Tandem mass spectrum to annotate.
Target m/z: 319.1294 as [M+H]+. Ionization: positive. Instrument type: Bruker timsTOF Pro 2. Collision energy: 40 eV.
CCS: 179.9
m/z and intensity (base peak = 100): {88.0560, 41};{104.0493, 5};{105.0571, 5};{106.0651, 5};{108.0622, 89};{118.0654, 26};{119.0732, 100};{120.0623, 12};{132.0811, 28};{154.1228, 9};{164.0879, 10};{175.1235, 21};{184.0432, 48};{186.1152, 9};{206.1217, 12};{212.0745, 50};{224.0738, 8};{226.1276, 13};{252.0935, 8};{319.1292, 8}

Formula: C14H20F2N2O2S
Smiles: CCS(=O)(=O)c1ccc(N2CCN(CC(F)F)CC2)cc1
Name: 1-(2,2-difluoroethyl)-4-[4-(ethanesulfonyl)phenyl]piperazine
